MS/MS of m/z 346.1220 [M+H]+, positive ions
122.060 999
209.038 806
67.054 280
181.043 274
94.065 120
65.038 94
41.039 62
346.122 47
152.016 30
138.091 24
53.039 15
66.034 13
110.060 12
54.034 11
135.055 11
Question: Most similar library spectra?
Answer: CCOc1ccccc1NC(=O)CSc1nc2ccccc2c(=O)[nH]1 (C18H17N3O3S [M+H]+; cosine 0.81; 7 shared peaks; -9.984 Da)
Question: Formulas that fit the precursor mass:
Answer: C17H19N3O3S (0.0 ppm), C11H20N7O2PS (+3.0 ppm), C12H19F4N3O2S (+3.8 ppm); 36 CHNOPSFCl formulas within 5 ppm
Question: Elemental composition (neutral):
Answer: C17H19N3O3S
Question: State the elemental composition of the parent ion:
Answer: C17H20N3O3S+
Question: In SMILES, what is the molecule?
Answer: CCOc1ccc(NC(=O)CSc2nc(=O)c3c([nH]2)CCC3)cc1
Question: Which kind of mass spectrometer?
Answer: Orbitrap ID-X, MSn scans merged into one pseudo-MS2
Question: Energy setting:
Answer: merged NCE 15/20/40/60
